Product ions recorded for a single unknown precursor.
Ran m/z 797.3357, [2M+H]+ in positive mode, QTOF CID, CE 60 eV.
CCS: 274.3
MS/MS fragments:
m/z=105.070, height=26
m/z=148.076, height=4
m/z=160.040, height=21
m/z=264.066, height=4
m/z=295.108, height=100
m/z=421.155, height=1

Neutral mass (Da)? 398.1630
Can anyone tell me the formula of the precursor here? C50H45N4O6+
m/z 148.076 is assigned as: C9H10NO+
Top-ranked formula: C25H22N2O3
Canonical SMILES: CC(c1ccccc1)N(C)C(=O)c1ccc(CN2C(=O)c3ccccc3C2=O)cc1
